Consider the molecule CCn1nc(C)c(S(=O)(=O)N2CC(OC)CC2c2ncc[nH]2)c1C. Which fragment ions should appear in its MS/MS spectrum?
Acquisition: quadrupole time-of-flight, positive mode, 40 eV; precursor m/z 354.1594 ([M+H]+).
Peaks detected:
- intense: 187.054
- moderate: 171.060 [C7H11N2OS+] / 119.061 [C7H7N2+]
- faint: 164.119 / 139.087 [C7H11N2O+] / 123.092 [C7H11N2+] / 107.061 [C6H7N2+] / 95.061 [C5H7N2+]
Ion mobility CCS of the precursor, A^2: 177.4
